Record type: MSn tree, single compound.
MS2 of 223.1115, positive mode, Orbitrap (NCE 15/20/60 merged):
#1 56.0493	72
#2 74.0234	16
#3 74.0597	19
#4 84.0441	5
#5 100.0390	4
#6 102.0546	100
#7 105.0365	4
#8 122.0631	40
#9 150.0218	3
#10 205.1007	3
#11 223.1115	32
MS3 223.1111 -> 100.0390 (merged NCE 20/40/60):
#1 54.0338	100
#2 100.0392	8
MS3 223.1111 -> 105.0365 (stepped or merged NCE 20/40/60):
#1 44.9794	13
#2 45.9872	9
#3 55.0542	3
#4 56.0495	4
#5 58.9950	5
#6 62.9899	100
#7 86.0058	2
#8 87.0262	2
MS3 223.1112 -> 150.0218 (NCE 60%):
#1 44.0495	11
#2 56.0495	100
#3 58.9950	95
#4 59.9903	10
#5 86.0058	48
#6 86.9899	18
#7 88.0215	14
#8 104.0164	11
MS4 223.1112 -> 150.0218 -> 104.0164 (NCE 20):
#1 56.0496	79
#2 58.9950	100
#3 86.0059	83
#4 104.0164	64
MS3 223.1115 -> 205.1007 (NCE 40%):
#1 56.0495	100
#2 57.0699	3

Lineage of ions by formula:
C8H19N2O3S+ -(C4H13NOS)-> C4H6NO2+
C8H19N2O3S+ -(C4H10N2O2)-> C4H9OS+
C8H19N2O3S+ -(C4H11N)-> C4H8NO3S+ -(CH2O2)-> C3H6NOS+
C8H19N2O3S+ -(H2O)-> C8H17N2O2S+
{"adduct": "[M+H]+", "formula": "C8H18N2O3S", "class": "Carboxylic acids and derivatives / Amino acids, peptides, and analogues", "smiles": "CCCCS(=N)(=O)CCC(N)C(=O)O"}
